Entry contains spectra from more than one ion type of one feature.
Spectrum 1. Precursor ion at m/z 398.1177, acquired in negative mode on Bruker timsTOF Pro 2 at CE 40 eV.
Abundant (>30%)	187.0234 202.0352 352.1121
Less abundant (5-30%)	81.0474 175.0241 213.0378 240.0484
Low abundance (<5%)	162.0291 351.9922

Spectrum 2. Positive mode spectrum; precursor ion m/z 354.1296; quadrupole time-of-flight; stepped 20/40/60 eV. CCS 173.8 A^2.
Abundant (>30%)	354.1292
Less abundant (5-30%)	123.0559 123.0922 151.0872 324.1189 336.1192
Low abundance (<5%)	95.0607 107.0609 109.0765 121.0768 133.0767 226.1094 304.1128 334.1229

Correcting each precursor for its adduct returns 353.1195 from 398.1177 as [M+HCOO]-, 353.1223 from 354.1296 as [M+H]+.
Which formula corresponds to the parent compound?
C14H14F3N7O
Which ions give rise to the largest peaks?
from the [M+H]+ precursor, 336.1192 C14H13F3N7+, 324.1189 C13H13F3N7+, 151.0872 C8H11N2O+, 123.0922 C7H11N2+, 123.0559 C6H7N2O+
What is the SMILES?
n1nc(C(F)(F)F)n2nc(NC3CCOC3c3nccn3C)ccc12
